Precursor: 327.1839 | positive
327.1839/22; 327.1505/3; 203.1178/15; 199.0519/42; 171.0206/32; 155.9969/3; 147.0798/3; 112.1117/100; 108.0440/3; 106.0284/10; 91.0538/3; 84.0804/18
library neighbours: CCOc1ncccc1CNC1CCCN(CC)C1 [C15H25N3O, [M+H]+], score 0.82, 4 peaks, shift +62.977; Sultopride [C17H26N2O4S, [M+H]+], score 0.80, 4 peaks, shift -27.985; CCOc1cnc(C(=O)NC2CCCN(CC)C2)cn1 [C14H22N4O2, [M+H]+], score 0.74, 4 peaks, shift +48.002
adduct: [M+H]+
neutral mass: 326.1761
candidate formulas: C17H27ClN2O2 (+1.6 ppm), C14H28ClFN2O3 (-1.9 ppm), C15H26N4O2S (-3.1 ppm), C16H32Cl2O2 (-4.0 ppm); 15 CHNOPSFCl formulas within 5 ppm
formula: C17H27ClN2O2
precursor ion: C17H28ClN2O2+
fragments: 199.0519 C10H12ClO2+; 171.0206 C8H8ClO2+; 112.1117 C7H14N+
diagnostic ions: 91.0538 = benzyl/tropylium
smiles: CCOc1cc(CNCC2CCCN2CC)cc(Cl)c1OC
instrument: Orbitrap ID-X
collision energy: stepped or merged NCE 20/30/60
